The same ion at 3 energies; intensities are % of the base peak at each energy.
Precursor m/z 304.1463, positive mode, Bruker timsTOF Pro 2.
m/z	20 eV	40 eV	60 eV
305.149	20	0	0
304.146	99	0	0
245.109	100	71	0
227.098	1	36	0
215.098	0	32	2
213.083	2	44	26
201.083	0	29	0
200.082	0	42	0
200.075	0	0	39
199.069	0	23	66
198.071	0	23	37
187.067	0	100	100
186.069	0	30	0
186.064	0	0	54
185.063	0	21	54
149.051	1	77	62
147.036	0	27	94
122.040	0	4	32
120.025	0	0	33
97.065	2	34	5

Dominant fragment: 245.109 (C14H14FN2O+) at low energy, 187.067 (C11H8FN2+) at high energy.
1. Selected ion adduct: [M+H]+
2. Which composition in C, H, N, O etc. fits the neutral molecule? C16H18FN3O2
3. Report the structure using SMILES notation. CNC(=O)C12CCOCC1CN(c1ccc(F)cc1C#N)C2
